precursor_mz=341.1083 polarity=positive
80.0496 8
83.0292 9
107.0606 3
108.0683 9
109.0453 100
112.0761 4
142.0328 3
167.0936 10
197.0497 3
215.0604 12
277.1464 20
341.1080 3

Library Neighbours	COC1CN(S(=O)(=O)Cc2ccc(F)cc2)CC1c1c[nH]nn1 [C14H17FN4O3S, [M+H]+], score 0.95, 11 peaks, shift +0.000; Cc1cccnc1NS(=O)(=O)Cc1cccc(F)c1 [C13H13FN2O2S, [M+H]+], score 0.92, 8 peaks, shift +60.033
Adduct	[M+H]+
Candidate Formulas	C12H11F3N8O (+0.7 ppm), C10H20ClF3N2O5 (-0.8 ppm), C14H17FN4O3S (+1.4 ppm), C8H20Cl2F2N6O2 (+5.1 ppm), C7H20ClF2N6O3P (+5.6 ppm); 91 CHNOPSFCl formulas within 10 ppm
Formula	C14H17FN4O3S
Fragments	109.0453 C7H6F+; 108.0683 C6H8N2+; 80.0496 C5H6N+
Rdbe	8
Groups	methoxy; sulfonamide; benzene ring; pyrrolidine; aryl fluoride
Smiles	COC1CN(S(=O)(=O)Cc2ccccc2F)CC1c1c[nH]nn1
Instrument	Bruker timsTOF Pro 2
Collision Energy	20/40/60 eV combined
Ccs	173.0
